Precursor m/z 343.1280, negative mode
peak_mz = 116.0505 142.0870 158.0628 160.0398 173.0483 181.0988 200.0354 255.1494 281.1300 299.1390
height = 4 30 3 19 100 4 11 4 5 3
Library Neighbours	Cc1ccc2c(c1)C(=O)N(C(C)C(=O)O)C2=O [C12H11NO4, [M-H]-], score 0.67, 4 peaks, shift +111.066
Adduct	[M-H]-
Candidate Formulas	C12H21N6O4P (-2.7 ppm), C18H20N2O5 (-5.7 ppm), C24H18F2 (-6.9 ppm); 71 CHNOPSFCl formulas within 10 ppm
Formula	C18H20N2O5
Precursor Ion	C18H19N2O5-
Smiles	N1(C(=O)CN2C(=O)c3ccc(C)cc3C2=O)CCCC(C)C1C(=O)O
Instrument	Bruker timsTOF Pro 2
Collision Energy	40 eV
Ccs	199.0
